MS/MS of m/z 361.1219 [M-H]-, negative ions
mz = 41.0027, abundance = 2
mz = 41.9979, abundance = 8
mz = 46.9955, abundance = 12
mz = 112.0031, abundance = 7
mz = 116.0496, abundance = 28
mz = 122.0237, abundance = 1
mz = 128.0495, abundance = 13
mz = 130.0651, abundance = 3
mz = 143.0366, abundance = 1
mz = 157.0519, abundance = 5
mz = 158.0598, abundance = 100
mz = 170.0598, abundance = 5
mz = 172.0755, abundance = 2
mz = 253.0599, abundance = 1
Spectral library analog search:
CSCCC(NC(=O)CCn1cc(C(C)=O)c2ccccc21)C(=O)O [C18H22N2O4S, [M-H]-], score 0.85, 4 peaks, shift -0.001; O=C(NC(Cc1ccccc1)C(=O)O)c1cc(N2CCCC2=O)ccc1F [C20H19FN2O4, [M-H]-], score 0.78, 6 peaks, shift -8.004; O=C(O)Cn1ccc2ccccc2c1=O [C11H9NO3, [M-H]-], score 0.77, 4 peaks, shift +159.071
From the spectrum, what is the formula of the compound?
C18H22N2O4S
Annotated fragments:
170.0598 C11H8NO-; 158.0598 C10H8NO-; 130.0651 C9H8N-; 128.0495 C9H6N-; 116.0496 C8H6N-; 112.0031 C4H2NO3-; 46.9955 CH3S-; 41.9979 CNO-
Likely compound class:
Organic acids and derivatives > Carboxylic acids and derivatives > Amino acids, peptides, and analogues
Top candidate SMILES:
COC(=O)C(CCSC)NC(=O)Cn1cc(C(C)=O)c2ccccc21
Which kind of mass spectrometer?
Orbitrap ID-X
CE:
60% (normalized)
